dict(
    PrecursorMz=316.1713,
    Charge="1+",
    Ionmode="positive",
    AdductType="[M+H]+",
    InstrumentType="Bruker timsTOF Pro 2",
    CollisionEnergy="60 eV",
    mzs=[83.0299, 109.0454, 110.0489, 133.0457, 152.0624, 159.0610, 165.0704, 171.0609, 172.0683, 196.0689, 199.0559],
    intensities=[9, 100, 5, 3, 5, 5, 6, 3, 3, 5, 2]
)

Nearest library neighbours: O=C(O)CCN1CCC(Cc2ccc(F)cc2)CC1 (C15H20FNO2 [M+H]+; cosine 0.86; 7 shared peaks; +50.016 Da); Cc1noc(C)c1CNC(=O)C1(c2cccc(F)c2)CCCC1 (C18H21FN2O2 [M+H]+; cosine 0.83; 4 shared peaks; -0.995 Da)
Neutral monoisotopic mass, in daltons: 315.1635
Formulas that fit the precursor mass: C14H25F4NS (-1.1 ppm), C19H22FNO2 (+1.8 ppm), C14H23ClFN5 (+4.5 ppm), C19H25NOS (-5.3 ppm); 27 CHNOPSFCl formulas within 10 ppm
Elemental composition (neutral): C19H22FNO2
Label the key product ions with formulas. 196.0689 C14H9F+, 165.0704 C13H9+, 109.0454 C7H6F+
What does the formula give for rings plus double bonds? 9
Output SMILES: OCC1CCCN1Cc1cccc(OCc2ccccc2F)c1
Putative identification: [(2R)-1-({3-[(2-fluorophenyl)methoxy]phenyl}methyl)pyrrolidin-2-yl]methanol
